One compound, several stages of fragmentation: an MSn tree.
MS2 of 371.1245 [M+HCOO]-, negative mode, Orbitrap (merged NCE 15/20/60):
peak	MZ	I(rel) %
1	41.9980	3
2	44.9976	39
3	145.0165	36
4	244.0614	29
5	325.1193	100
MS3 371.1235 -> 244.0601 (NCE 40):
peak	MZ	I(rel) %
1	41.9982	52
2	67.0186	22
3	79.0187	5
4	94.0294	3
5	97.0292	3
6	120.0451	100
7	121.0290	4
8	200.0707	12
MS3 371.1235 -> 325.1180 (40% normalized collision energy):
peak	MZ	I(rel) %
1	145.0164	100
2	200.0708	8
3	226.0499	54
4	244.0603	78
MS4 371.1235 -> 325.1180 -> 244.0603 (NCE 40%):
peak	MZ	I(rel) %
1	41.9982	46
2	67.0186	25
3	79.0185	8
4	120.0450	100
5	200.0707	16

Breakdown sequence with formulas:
C19H19N2O6- -(CH2O2)-> C18H17N2O4-
Formula: C18H18N2O4. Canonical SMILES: CC(C)CNC(=O)c1ccc2c(c1)C(=O)N(Cc1ccco1)C2=O. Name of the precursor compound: 2-(2-furylmethyl)-N-isobutyl-1,3-dioxo-5-isoindolinecarboxamide.
